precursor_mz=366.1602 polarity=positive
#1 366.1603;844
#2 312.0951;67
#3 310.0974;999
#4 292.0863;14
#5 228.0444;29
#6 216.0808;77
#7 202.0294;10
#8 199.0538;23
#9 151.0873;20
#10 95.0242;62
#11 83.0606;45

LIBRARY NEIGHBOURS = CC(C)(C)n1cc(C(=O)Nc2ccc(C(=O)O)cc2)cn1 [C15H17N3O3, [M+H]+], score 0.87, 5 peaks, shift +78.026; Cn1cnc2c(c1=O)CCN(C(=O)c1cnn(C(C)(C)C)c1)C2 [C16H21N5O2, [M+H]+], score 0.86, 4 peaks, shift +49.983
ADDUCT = [M+H]+
CANDIDATE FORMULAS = C16H23N5O3S (+2.1 ppm), C13H21F6N3O2 (-2.4 ppm), C22H24NO2P (-4.2 ppm), C9H17F6N9 (+5.0 ppm); 70 CHNOPSFCl formulas within 10 ppm
FORMULA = C16H23N5O3S
NEUTRAL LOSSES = C4H8 (butene) to 310.0974
GROUPS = amide, sulfone, pyrazole
NAME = 4-(1-tert-butyl-1H-pyrazole-4-carbonyl)-3-(1-methyl-1H-pyrazol-4-yl)-1lambda6-thiomorpholine-1,1-dione
SMILES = C(=O)(c1cnn(C(C)(C)C)c1)N1CCS(=O)(=O)CC1c1cnn(C)c1
INSTRUMENT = Bruker timsTOF Pro 2
COLLISION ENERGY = 20 eV
CCS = 196.6
